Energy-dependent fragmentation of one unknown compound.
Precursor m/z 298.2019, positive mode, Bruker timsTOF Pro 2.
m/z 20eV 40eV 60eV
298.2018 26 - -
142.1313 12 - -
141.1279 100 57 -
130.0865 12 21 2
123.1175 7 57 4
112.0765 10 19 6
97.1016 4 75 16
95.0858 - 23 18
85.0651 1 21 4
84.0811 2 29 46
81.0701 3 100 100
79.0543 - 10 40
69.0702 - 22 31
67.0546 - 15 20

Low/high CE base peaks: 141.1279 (C9H17O+) / 81.0701 (C6H9+).
Note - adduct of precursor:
[M+H]+
Product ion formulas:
141.1279 C9H17O+; 130.0865 C6H12NO2+; 123.1175 C9H15+; 112.0765 C6H10NO+; 97.1016 C7H13+; 95.0858 C7H11+; 85.0651 C5H9O+; 84.0811 C5H10N+
Provide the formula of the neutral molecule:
C16H27NO4
Structure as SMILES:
CC(C)(CC1CCOCC1)C(=O)N1CCCC(C(=O)O)C1
